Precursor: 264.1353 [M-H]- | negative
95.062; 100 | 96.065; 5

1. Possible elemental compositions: C13H19N3O3 (-0.2 ppm), C10H20FN3O4 (-4.6 ppm), C11H24NO4P (-6.5 ppm); 11 CHNOPSFCl formulas within 10 ppm
2. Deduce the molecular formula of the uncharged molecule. C13H19N3O3
3. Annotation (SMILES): C1C(C(=O)O)C1C(=O)NCCCn1nc(C)cc1C
4. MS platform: Bruker timsTOF Pro 2
5. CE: 40 eV
6. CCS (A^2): 164.4
